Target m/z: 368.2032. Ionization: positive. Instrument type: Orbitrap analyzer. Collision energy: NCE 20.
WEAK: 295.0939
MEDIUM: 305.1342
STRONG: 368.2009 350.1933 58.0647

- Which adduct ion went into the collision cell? [M+H]+
- Neutral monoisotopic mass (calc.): 367.1970
- Which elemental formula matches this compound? C23H29NOS
- Main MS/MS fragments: 350.1933 C23H28NS+; 305.1342 C21H21S+; 58.0647 C3H8N+
- What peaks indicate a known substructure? 58.0647 = dimethyliminium
- Determine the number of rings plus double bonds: 10
- Structure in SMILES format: CN(C)CC1CCCCC1C1(O)c2ccccc2CSc2ccccc21
